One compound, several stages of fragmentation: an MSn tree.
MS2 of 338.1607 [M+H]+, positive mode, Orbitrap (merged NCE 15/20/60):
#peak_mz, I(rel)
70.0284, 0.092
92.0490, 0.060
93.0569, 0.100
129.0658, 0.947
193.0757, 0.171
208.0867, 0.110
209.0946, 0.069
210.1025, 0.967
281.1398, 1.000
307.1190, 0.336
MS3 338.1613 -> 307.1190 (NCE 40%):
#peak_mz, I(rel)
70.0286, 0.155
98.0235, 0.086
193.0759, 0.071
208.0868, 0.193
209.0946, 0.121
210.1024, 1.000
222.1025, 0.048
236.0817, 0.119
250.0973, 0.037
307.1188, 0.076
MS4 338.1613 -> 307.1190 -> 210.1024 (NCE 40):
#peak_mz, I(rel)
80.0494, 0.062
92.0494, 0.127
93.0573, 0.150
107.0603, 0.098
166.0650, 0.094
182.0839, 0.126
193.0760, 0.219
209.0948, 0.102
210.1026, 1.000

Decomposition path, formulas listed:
C18H20N5O2+ -(CH5N)-> C17H15N4O2+ -(C4H3NO2)-> C13H12N3+
Question: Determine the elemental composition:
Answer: C18H19N5O2
Question: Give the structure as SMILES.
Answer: CNC(=O)NCCC(=O)Nc1ccc(-n2ncc3ccccc32)cc1
Question: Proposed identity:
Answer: N-[4-(1H-indazol-1-yl)phenyl]-3-[(methylcarbamoyl)amino]propanamide
